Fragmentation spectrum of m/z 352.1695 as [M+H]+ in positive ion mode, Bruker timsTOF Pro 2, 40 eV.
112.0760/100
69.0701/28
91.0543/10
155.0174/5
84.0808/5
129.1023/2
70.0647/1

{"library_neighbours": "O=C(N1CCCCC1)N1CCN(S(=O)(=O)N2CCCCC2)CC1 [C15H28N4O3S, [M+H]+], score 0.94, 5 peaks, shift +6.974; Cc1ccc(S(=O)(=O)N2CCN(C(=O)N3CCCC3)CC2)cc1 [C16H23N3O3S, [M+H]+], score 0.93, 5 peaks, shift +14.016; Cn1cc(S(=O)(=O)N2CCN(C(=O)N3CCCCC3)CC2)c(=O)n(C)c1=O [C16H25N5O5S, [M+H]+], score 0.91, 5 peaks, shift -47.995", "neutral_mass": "351.1617", "formula": "C17H25N3O3S", "rdbe": "7", "smiles": "Cc1ccc(S(=O)(=O)N2CCN(C(=O)N3CCCCC3)CC2)cc1"}
